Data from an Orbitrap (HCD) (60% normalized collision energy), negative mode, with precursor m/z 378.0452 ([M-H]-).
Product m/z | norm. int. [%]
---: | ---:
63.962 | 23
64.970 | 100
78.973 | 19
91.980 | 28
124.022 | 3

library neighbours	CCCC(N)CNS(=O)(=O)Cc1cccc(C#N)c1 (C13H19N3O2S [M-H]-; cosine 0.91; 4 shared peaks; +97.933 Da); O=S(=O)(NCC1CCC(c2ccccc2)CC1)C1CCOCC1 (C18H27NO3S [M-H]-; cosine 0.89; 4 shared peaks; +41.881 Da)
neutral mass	379.0524
candidate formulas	C14H19Cl2N3O3S (+0.2 ppm), C15H16F3NO3S2 (+0.3 ppm), C12H13Cl2F2N7O (-0.5 ppm), C18H7F2N5O3 (+2.1 ppm); 83 CHNOPSFCl formulas within 5 ppm
formula	C15H16F3NO3S2
precursor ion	C15H15F3NO3S2-
smiles	COC(CNS(=O)(=O)Cc1ccc(C(F)(F)F)cc1)c1ccsc1
